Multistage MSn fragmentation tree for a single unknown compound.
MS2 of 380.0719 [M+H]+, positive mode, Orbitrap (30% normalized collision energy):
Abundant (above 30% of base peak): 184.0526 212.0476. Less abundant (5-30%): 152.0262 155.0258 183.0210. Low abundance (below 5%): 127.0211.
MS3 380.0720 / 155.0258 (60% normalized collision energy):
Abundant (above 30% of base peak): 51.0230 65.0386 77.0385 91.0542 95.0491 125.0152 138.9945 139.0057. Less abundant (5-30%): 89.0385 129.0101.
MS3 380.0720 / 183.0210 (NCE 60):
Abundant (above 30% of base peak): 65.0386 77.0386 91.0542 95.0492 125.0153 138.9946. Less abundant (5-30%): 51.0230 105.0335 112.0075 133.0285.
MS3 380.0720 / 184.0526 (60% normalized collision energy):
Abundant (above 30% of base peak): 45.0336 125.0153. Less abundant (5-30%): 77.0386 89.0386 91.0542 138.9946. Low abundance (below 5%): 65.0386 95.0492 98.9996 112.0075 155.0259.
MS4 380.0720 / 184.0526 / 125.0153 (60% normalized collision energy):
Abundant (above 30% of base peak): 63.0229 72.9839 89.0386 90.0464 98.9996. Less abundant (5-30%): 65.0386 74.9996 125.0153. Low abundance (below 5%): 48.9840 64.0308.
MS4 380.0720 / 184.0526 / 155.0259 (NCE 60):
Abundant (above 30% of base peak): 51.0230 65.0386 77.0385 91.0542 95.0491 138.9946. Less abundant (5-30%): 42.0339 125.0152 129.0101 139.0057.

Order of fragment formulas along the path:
C18H19ClNO4S+, minus C10H11NO3S gives C8H8ClO+
C18H19ClNO4S+, minus C9H11NO2S gives C9H8ClO2+
C18H19ClNO4S+, minus C9H8O3S gives C9H11ClNO+, minus C2H5NO gives C7H6Cl+
C18H19ClNO4S+, minus C9H8O3S gives C9H11ClNO+, minus CH3N gives C8H8ClO+
1. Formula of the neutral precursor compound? C18H18ClNO4S
2. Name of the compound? vicagrel
3. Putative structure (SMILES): COC(=O)C(c1ccccc1Cl)N1CCc2sc(OC(C)=O)cc2C1
